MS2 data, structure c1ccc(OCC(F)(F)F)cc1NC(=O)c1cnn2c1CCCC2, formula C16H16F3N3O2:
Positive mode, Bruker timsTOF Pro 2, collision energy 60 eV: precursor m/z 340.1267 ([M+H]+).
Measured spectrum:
81.0459 719
83.0303 168
94.0661 249
111.0250 153
121.0403 171
121.0771 215
123.0925 250
149.0719 999
